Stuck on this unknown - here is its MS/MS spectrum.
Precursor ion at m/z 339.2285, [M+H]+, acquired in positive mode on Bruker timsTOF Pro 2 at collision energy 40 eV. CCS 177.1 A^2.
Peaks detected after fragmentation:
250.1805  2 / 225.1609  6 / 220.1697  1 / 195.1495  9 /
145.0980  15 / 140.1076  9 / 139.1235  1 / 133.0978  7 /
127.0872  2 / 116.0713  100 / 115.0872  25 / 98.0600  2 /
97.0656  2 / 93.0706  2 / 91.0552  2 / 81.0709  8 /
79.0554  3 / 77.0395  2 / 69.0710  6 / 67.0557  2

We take [M+H]+, so the intact neutral weighs 339.2285 - 1.0073 = 338.2212 Da.
Elemental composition C18H30N2O4 (+2.0 ppm, RDBE 5), picked from 24 formulas within 10 ppm.
Assign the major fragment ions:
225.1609 C12H21N2O2+, loss of C6H10O2
195.1495 C11H19N2O+, loss of C7H12O3
145.0980 C6H13N2O2+, loss of C12H18O2
140.1076 C8H14NO+, loss of C10H17NO3
116.0713 C5H10NO2+, loss of C13H21NO2
115.0872 C5H11N2O+, loss of C13H20O3
81.0709 C6H9+, loss of C12H22N2O4
Substructures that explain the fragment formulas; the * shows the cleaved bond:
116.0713 *CCN(*)C(=O)COC
Result: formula C18H30N2O4, SMILES COCC(=O)N1CCN(C(=O)C2CC(C)C2)CCC12CCOCC2
